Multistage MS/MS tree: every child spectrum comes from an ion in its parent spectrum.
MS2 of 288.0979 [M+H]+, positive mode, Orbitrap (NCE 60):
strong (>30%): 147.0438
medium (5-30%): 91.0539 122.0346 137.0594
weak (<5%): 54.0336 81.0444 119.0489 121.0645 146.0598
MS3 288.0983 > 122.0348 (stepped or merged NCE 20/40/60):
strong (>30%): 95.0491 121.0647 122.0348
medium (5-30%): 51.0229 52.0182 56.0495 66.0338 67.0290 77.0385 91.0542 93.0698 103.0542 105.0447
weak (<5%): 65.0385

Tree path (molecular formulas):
C14H14N3O4+ -(C9H10O3)-> C5H4N3O+
{"formula": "C14H13N3O4", "smiles": "O=C(O)Cn1ccc(NC(=O)c2ccc3c(c2)CCO3)n1"}
